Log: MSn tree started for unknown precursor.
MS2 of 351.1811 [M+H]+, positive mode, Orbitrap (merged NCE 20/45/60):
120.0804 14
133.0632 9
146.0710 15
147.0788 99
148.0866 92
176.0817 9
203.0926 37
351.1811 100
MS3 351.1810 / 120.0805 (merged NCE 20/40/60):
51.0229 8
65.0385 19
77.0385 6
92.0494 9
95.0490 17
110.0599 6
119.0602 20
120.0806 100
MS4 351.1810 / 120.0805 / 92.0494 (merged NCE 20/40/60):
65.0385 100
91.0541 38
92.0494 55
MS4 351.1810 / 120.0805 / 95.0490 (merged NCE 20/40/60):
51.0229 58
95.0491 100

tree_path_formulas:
C20H23N4O2+, minus C12H13N3O2 gives C8H10N+, minus C2H4 gives C6H6N+
{"formula": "C20H22N4O2", "smiles": "Cc1cc(C(=O)N2CCC(CO)(c3ccccc3)C2)c2c(C)[nH]nc2n1"}
